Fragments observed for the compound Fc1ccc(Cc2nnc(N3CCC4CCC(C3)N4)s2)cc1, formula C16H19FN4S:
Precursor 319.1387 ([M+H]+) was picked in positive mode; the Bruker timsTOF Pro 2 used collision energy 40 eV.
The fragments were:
strong (>30%): 319.1393 [C16H20FN4S+] 210.0499 [C9H9FN3S+] 109.0451 [C7H6F+] 110.0968 [C7H12N+] 82.0657 [C5H8N+] 222.0498 [C10H9FN3S+] 291.1084 [C14H16FN4S+] 274.0813 [C14H13FN3S+] 84.0813 [C5H10N+] 248.0658 [C12H11FN3S+]
medium (5-30%): 290.1131 [C15H17FN3S+] 302.1129 [C16H17FN3S+] 193.0238 [C9H6FN2S+] 151.0671 236.0652 [C11H11FN3S+] 80.0503 [C5H6N+]
Ion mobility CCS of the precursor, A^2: 175.6
